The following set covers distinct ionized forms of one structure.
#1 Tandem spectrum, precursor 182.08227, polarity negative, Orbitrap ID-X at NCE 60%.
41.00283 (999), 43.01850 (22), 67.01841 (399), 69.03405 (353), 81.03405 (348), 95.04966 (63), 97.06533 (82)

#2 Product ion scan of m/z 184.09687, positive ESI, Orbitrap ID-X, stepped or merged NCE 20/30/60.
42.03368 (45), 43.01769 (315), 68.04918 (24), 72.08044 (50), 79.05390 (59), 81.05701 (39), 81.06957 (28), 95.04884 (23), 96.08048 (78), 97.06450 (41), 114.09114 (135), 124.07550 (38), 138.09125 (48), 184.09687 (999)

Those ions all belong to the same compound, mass 183.0895 from 182.08227 as [M-H]-, 183.0896 from 184.09687 as [M+H]+.
1. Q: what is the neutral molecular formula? C9H13NO3
2. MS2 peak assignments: from the [M-H]- precursor, 95.04966 C6H7O-; 81.03405 C5H5O-; 69.03405 C4H5O-; 67.01841 C4H3O-; 41.00283 C2HO-
3. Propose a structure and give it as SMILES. C(=O)(O)C(CC)c1c(C)noc1C
